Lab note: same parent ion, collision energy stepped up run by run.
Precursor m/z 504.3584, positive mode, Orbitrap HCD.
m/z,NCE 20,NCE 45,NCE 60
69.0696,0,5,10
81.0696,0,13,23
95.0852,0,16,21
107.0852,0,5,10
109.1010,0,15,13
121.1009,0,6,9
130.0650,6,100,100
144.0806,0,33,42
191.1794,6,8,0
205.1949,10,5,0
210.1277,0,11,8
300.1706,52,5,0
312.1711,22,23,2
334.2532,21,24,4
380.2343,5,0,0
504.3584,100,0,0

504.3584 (C32H46N3O2+) is most intense at low collision energy but is overtaken by 130.0650 (C9H8N+) at high collision energy.
Adduct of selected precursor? [M+H]+
MS2 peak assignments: 334.2532 C24H32N+; 312.1711 C18H22N3O2+; 300.1706 C17H22N3O2+; 210.1277 C15H16N+; 205.1949 C15H25+; 144.0806 C10H10N+; 130.0650 C9H8N+; 109.1010 C8H13+
MolecularFormula: C32H45N3O2
Translate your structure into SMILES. CC(C)CC1NC(=O)C2CC34CC5C6(C)CCCC(C)(C)C6CCC5(C)N(c5ccccc53)C4N2C1=O
